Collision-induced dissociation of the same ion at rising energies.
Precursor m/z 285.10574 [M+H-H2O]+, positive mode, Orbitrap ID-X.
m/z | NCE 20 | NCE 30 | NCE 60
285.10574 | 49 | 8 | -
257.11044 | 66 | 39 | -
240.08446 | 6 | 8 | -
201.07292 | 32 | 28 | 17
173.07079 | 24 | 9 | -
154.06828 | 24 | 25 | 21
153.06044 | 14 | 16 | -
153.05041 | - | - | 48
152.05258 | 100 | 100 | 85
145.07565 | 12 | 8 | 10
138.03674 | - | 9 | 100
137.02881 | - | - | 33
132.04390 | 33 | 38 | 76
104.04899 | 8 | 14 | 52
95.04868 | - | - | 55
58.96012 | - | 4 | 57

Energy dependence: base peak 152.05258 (C8H10NS+) at low CE -> 138.03674 (C7H8NS+) at high CE.
FRAGMENTS: 257.11044 C15H17N2S+; 173.07079 C10H9N2O+; 154.06828 C8H12NS+; 153.06044 C8H11NS+; 152.05258 C8H10NS+; 145.07565 C9H9N2+; 138.03674 C7H8NS+; 137.02881 C7H7NS+
FORMULA: C16H18N2O2S
SMILES: CCc1ccc(C(C)=NNC(=O)C(O)c2ccccc2)s1
